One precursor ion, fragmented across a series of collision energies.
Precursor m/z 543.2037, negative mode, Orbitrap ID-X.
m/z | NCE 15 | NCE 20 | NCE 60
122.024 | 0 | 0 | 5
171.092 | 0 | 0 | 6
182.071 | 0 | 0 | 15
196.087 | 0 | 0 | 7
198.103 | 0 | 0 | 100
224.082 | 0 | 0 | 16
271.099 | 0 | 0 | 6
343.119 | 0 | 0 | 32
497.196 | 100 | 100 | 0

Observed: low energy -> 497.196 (C32H25N4O2-) base peak; high energy -> 198.103 (C12H12N3-) base peak.
1. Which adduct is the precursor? [M+HCOO]-
2. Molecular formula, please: C32H26N4O2
3. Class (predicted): Benzenoids > Benzene and substituted derivatives > Anilides
4. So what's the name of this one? Conivaptan
5. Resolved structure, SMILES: Cc1nc2c([nH]1)CCN(C(=O)c1ccc(NC(=O)c3ccccc3-c3ccccc3)cc1)c1ccccc1-2
